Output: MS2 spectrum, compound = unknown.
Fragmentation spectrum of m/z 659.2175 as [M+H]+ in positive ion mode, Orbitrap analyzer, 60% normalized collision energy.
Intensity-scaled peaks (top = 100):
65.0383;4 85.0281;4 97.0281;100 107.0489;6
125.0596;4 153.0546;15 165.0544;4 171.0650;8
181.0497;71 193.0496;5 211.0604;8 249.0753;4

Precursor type [M+H]+; M(neutral) = 659.2175 - 1.0073 = 658.2102 Da.
Within 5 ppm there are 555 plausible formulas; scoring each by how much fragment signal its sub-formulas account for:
C34H31F5N2O6 0.0 ppm, 100%
C42H30N2O6 -0.2 ppm, 100%
C35H40Cl2O8 +0.3 ppm, 100%
C29H38O17 -1.0 ppm, 100%
Parsimony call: C29H38O17 (-1.0 ppm, RDBE 11) beats C42H30N2O6, which covers the fragments equally but needs more heteroatom kinds.
Main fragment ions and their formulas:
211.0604 C10H11O5+, loss of C19H28O12
181.0497 C9H9O4+, loss of C20H30O13
171.0650 C8H11O4+, loss of C21H28O13
153.0546 C8H9O3+, loss of C21H30O14
97.0281 C5H5O2+, loss of C24H34O15
Possible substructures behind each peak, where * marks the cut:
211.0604 *COC(=O)c1cc(OC)c(O)c(OC)c1
181.0497 *C(=O)c1cc(OC)c(O)c(OC)c1
153.0546 *c1cc(OC)c(O)c(OC)c1
Everything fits COc1cc(C(=O)OCC2(O)COC(OCC3OC(Oc4c(OC)cc(CO)cc4OC)C(O)C(O)C3O)C2O)cc(OC)c1O, a C29H38O17 molecule.
